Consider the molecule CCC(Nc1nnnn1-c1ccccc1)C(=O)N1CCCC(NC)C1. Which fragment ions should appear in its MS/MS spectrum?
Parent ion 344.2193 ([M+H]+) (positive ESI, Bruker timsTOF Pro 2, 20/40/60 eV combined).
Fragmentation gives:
70.0656|13 C4H8N+
84.0810|49 C5H10N+
92.0500|10 C6H6N+
93.0577|21 C6H7N+
113.1080|14 C6H13N2+
115.1236|20 C6H15N2+
132.0649|15
133.0644|23 C9H9O+
141.1028|18 C7H13N2O+
174.1033|100
202.0981|15
344.2199|62 C17H26N7O+
CCS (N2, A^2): 181.0
